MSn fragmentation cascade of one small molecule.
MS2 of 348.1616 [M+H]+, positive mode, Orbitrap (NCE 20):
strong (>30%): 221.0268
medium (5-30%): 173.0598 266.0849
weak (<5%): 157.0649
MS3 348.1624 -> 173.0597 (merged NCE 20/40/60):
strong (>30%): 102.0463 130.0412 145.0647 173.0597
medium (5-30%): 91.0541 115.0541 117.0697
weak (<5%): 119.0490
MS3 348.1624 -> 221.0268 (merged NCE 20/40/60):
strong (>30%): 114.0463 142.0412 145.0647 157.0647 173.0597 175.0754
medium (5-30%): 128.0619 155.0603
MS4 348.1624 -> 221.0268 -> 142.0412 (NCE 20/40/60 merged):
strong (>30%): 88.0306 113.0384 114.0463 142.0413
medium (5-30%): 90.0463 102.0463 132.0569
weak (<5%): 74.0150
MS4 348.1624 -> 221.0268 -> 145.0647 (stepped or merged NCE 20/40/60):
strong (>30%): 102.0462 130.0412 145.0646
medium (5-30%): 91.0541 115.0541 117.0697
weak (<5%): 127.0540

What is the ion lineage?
C19H26NO3S+ -(C8H17N)-> C11H9O3S+ -(CH3O2S)-> C10H6O+
C19H26NO3S+ -(C8H17N)-> C11H9O3S+ -(CO2S)-> C10H9O+
1. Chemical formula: C19H25NO3S
2. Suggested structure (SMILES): CCN(C1CCCCC1)S(=O)(=O)c1ccc(OC)c2ccccc12
